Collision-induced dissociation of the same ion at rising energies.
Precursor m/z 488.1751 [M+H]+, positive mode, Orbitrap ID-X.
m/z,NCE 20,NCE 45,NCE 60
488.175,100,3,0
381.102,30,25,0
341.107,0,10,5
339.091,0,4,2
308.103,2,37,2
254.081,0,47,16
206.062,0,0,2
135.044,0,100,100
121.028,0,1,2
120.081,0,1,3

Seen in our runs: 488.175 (C26H26N5O3S+) tops the low-energy scan, 135.044 (C8H7O2+) tops the high-energy scan.
1. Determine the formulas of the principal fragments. 381.102 C19H17N4O3S+, 135.044 C8H7O2+
2. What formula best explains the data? C26H25N5O3S
3. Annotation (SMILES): COc1ccccc1C(=O)Nc1ccc(-c2nnc(SCC(=O)Nc3ccc(C)cc3)n2C)cc1
